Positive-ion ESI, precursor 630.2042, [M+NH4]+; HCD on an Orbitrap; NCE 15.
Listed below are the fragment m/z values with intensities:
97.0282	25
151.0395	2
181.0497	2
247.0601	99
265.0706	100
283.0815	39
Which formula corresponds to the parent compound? C27H32O16. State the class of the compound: Hydrolyzable tannins. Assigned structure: COc1cc(C(=O)OCC2(O)COC(OC3C(Oc4ccc(C(=O)O)cc4OC)OC(CO)C(O)C3O)C2O)ccc1O.
